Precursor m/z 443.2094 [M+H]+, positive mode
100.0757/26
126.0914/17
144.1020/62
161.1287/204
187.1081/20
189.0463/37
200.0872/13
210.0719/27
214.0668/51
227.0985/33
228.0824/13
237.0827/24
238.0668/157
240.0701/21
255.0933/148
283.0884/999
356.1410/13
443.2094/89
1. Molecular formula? C23H27FN4O4
2. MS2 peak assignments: 283.0884 C16H12FN2O2+; 255.0933 C15H12FN2O+; 238.0668 C15H9FNO+; 161.1287 C7H17N2O2+; 144.1020 C7H14NO2+
3. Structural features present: amide; lactam; alcohol; tertiary amine; benzene ring; morpholine; aryl fluoride
4. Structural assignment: C1CN(CC(O)CNC(=O)c2c(C)[nH]c(C=C3C(=O)Nc4ccc(F)cc43)c2C)CCO1
5. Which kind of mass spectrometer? Orbitrap ID-X
6. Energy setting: merged NCE 20/30/60
